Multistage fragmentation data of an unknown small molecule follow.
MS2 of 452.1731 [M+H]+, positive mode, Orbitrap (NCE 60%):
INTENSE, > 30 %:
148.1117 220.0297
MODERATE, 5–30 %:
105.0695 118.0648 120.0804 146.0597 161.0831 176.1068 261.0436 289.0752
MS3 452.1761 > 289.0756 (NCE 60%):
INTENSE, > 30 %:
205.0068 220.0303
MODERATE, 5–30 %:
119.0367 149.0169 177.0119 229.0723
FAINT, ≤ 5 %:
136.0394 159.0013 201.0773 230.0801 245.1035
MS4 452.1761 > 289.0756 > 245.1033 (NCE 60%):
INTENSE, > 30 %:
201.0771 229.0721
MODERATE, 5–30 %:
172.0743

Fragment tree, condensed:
C23H26N5O3S+ -(C10H13NO)-> C13H13N4O2S+ -(CS)-> C12H13N4O2+
Best-fit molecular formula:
C23H25N5O3S
Tentative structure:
CCN(C(=O)CSc1nc2cc(OC)c(OC)cc2c2nc(C)nn12)c1cccc(C)c1
